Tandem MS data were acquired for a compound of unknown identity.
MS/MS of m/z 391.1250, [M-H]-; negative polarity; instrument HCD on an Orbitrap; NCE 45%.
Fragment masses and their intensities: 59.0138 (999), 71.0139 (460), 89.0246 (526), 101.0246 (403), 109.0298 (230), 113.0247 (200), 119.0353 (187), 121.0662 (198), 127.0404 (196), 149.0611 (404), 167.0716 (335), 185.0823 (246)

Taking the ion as [M-H]-, the neutral mass is 391.1250 + 1.0073 = 392.1323 Da.
Candidates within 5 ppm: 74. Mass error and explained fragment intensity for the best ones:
C12H21ClN8O5 -0.2 ppm, 100%
C11H21N8O6P +0.3 ppm, 100%
C16H24O11 +1.1 ppm, 100%
C17H28O6S2 -1.2 ppm, 100%
C17H20N4O7 -2.4 ppm, 100%
Result: C16H24O11 (+1.1 ppm, RDBE 5). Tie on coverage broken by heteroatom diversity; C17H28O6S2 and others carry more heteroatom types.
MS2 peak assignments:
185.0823 C9H13O4-, loss of C7H10O7
167.0716 C9H11O3-, loss of C7H12O8
149.0611 C9H9O2-, loss of C7H14O9
101.0246 C4H5O3-, loss of C12H18O8
89.0246 C3H5O3-, loss of C13H18O8
71.0139 C3H3O2-, loss of C13H20O9
59.0138 C2H3O2-, loss of C14H20O9; acetate or sugar cross-ring ion
Suggested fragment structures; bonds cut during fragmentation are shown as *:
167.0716 *C1=COC(*)C2C1C(O)CC2(C)O
101.0246 *C(O)C(O)C(*)CO
71.0139 *C=C(*)C(=O)O
Compound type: Prenol lipids
Which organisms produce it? Gardenia jasminoides, Barleria lupulina, Phlomoides hamosa, Castilleja integra and others
Name: Shanzhiside; Formula: C16H24O11; SMILES: CC1(O)CC(O)C2C(C(=O)O)=COC(OC3OC(CO)C(O)C(O)C3O)C21
